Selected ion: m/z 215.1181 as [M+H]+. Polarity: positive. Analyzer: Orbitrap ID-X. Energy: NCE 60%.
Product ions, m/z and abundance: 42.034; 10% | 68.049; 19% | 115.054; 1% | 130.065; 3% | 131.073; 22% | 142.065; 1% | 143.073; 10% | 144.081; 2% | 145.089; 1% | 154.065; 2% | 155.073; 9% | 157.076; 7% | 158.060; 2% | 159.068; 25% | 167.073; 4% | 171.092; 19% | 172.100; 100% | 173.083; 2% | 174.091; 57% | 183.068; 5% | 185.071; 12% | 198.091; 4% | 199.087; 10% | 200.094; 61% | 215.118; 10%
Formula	C13H14N2O
Groups	methoxy, benzene ring, indole
Name	harmaline
Smiles	COc1ccc2c3c([nH]c2c1)C(C)=NCC3
